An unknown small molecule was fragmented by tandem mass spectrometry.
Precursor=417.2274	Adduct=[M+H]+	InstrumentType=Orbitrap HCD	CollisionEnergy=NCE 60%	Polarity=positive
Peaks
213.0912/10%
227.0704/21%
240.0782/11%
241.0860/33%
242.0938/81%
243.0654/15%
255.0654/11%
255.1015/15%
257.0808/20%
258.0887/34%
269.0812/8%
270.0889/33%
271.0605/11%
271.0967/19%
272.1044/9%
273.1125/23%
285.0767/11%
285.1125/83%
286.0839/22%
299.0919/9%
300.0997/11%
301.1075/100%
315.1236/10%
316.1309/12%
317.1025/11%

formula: C24H32O6
smiles: COc1cc2c(c(OC)c1OC)-c1c(cc(OC)c(OC)c1OC)CC(C)C(C)C2
name: schisandrin A
